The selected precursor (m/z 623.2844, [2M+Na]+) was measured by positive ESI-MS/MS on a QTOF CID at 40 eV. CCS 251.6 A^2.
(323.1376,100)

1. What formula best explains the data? C17H20N2O3
2. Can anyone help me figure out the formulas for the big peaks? 323.1376 C17H20N2NaO3+
